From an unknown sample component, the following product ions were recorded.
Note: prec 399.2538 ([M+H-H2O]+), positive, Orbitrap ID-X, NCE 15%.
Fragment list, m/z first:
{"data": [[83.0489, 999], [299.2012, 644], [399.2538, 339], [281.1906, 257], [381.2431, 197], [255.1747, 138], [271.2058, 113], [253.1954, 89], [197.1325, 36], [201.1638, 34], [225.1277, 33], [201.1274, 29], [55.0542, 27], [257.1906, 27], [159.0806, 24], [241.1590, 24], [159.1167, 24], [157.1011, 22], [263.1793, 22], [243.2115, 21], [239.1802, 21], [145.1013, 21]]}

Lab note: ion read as [M+H-H2O]+, so M = 399.2538 + 17.0033 = 416.2571 Da.
There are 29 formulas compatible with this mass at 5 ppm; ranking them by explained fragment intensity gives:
C25H36O5 +2.0 ppm, 100%
C15H34F2N6O5 +2.9 ppm, 96%
C16H38FN4O5P +1.7 ppm, 92%
C19H37N4O4P +4.4 ppm, 88%
C18H36N6O3S +0.3 ppm, 78%
The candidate C25H36O5 wins on explained fragment intensity; error +2.0 ppm, RDBE 8.
With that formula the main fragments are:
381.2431 C25H33O3+, loss of water (H2O)
299.2012 C20H27O2+, loss of C5H8O2
281.1906 C20H25O+, loss of C5H10O3
255.1747 C18H23O+, loss of C7H12O3
83.0489 C5H7O+, loss of C20H28O3
Rough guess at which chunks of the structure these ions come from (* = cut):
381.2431 *CC1=CCC(C)(CCC=C(C)C)C=CC(OC(=O)C=C(C)C)C(*)(C)C=CC1=O
83.0489 *C(=O)C=C(C)C
Our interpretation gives vibsanin B (C25H36O5): CC(C)=CCCC1(C)C=CC(OC(=O)C=C(C)C)C(C)(O)C=CC(=O)C(CO)=CC1
What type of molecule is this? Diterpenoids
Common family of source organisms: Adoxaceae
